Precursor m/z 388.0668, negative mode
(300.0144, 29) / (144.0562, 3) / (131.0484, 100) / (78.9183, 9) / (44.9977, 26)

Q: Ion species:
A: [M+HCOO]-
Q: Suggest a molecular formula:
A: C17H18BrN3
Q: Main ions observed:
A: 300.0144 C14H11BrN3-; 144.0562 C8H6N3-; 131.0484 C7H5N3-; 78.9183 Br-
Q: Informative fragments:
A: 78.9183 = bromide
Q: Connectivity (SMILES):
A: CC(C)n1c(NCc2ccc(Br)cc2)nc2ccccc21
Q: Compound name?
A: N-[(4-BROMOPHENYL)METHYL]-1-(PROPAN-2-YL)-1H-1,3-BENZODIAZOL-2-AMINE
Q: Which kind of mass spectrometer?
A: Orbitrap ID-X
Q: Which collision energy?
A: NCE 60
